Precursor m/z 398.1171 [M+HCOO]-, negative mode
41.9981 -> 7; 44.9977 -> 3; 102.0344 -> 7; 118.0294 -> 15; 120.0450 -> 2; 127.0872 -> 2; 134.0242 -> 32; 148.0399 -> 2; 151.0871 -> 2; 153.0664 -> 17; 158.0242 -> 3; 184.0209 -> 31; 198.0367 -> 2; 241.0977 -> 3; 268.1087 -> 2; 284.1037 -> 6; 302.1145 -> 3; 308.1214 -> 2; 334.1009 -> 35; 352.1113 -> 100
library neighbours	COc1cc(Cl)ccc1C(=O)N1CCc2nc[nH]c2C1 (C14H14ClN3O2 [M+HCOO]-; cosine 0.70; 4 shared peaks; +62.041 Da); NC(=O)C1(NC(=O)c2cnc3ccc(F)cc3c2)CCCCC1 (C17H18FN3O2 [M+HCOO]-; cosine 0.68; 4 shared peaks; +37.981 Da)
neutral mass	353.1187
candidate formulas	C16H17F2N3O4 (+0.5 ppm), C12H22ClFN5O2P (+1.5 ppm), C12H16FN9OS (+1.8 ppm); 42 CHNOPSFCl formulas within 5 ppm
formula	C16H17F2N3O4
diagnostic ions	41.9981 = cyanate
smiles	NC(=O)C1(NC(=O)CN2C(=O)C(F)(F)Oc3ccccc32)CCCC1
instrument	Orbitrap ID-X
collision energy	NCE 15/20/60 merged
